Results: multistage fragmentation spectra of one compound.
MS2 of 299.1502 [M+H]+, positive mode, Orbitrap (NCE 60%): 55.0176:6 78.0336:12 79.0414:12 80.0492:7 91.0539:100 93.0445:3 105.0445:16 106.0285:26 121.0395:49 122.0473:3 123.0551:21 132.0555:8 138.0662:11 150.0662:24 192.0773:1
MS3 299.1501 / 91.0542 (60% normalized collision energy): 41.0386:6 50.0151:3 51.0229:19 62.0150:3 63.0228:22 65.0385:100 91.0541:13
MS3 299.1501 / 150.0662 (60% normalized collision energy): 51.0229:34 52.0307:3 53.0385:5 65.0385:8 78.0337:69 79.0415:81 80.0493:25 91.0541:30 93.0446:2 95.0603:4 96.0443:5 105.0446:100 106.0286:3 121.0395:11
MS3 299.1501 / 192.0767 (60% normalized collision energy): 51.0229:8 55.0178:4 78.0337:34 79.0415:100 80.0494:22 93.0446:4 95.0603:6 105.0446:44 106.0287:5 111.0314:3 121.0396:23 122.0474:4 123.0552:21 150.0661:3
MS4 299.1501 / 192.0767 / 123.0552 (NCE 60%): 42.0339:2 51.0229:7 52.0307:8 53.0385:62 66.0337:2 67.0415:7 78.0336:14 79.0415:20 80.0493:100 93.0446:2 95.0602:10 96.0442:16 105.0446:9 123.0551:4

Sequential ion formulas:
C16H19N4O2+, minus C9H12N4O2 gives C7H7+
C16H19N4O2+, minus C9H11NO gives C7H8N3O+
C16H19N4O2+, minus C7H9N gives C9H10N3O2+, minus C3H3NO gives C6H7N2O+
FORMULA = C16H18N4O2
CLASS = Organoheterocyclic compounds > Pyridines and derivatives > Pyridinecarboxylic acids and derivatives
SMILES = O=C(CCNNC(=O)c1ccncc1)NCc1ccccc1
NAME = Nialamide
